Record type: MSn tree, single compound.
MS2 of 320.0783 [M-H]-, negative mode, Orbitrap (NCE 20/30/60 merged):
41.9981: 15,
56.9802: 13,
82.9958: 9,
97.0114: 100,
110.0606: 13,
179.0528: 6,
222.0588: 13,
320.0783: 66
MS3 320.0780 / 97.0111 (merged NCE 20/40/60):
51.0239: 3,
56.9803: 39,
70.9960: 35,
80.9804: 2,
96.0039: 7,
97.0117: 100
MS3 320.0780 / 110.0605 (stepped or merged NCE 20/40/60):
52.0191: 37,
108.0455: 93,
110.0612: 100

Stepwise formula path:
C16H18NO2S2-, minus C11H13NO2S gives C5H5S-
C16H18NO2S2-, minus C10H10OS2 gives C6H8NO-
Formula	C16H19NO2S2
Smiles	Cc1csc(C(=O)NC(c2cccs2)C2CCOCC2)c1
